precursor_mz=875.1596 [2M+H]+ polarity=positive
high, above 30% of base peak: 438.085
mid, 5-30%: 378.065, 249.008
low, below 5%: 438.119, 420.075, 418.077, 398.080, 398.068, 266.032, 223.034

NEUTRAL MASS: 437.0769
FORMULA: C18H14F3N5O3S
RDBE: 13
GROUPS: amide, sulfonamide, benzene ring, trifluoromethyl
SMILES: O=C(NCCc1ccc(C(F)(F)F)cc1)c1nc2n(n1)-c1ccccc1S(=O)(=O)N2
INSTRUMENT: Bruker timsTOF Pro 2
COLLISION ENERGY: 40 eV
CCS: 262.9
